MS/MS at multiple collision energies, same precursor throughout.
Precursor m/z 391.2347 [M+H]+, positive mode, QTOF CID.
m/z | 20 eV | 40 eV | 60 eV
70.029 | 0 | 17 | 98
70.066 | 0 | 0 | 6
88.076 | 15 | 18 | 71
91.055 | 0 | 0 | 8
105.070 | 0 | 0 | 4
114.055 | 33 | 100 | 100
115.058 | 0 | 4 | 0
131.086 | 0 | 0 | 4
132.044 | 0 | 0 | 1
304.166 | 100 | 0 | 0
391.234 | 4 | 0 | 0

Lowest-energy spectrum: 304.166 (C16H22N3O3+) on top. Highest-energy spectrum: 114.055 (C5H8NO2+) on top.
fragments: 304.166 C16H22N3O3+; 114.055 C5H8NO2+; 88.076 C4H10NO+; 70.029 C3H4NO+
formula: C20H30N4O4
smiles: O1CCN(C(=O)NC(CNC(=O)N2CCOCC2)C(C)c2ccccc2)CC1
